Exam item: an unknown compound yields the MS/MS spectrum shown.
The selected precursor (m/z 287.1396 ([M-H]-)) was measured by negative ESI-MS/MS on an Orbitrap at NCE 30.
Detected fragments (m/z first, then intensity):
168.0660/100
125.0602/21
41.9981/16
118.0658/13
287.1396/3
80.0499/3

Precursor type [M-H]-; M(neutral) = 287.1396 + 1.0073 = 288.1469 Da.
12 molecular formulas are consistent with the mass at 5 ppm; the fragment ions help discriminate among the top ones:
C14H22F2N2S -1.0 ppm, 76%
C16H20N2O3 -1.8 ppm, 100%
C7H22FN6O3P -2.2 ppm, 85%
C9H20N8OS -4.2 ppm, 86%
Record: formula C16H20N2O3; mass accuracy -1.8 ppm; RDBE 8; chosen by fragment support.
Given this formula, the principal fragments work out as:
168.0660 C8H10NO3-, loss of C8H9N
125.0602 C7H9O2-, loss of C9H10N2O
118.0658 C8H8N-, loss of C8H11NO3
41.9981 CNO-, loss of C15H19NO2; cyanate
The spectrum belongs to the C16H20N2O3 compound c1cccc2c1CCN2C(=O)NC1(C(=O)O)CCCCC1.
